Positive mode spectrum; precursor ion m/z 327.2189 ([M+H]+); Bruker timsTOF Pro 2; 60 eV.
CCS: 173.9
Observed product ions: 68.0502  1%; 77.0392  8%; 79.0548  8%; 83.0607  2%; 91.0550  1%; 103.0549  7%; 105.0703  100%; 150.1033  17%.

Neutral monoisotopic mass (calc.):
326.2107
State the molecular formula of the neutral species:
C19H26N4O
Annotate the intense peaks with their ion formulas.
150.1033 C8H12N3+, 105.0703 C8H9+, 103.0549 C8H7+, 79.0548 C6H7+, 77.0392 C6H5+
Informative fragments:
77.0392 = phenyl
Q: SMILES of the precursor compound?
CCc1nc2n(n1)CCCC2NC(=O)C(C)Cc1ccc(C)cc1
